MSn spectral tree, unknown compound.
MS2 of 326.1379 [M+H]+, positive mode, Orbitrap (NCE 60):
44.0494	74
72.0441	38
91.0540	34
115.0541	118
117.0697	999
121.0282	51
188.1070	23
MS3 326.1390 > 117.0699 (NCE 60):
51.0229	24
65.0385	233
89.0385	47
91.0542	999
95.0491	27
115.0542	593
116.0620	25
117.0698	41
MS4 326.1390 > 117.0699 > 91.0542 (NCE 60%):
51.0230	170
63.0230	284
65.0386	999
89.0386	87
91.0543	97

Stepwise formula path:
C19H20NO4+ -(C10H11NO4)-> C9H9+ -(C2H2)-> C7H7+
{"formula": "C19H19NO4", "name": "4-{2-[(2,3-dihydro-1H-inden-1-yl)formamido]ethoxy}benzoic acid", "smiles": "O=C(O)c1ccc(OCCNC(=O)C2CCc3ccccc32)cc1"}
